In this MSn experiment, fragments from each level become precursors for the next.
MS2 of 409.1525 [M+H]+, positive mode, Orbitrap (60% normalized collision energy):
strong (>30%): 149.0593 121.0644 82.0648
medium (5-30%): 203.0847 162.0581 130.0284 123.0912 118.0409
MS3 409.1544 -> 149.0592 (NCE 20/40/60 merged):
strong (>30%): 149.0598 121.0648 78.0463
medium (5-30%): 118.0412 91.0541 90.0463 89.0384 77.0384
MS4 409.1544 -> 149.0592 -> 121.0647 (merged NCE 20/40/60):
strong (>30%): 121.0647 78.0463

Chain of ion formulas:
C18H25N4O5S+ -(C9H16N4O3S)-> C9H9O2+ -(CO)-> C8H9O+
Formula: C18H24N4O5S
Structure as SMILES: c1cc(C(=O)OC)ccc1Cn1nc(C2CCN(S(C)(=O)=O)CC2)n(C)c1=O
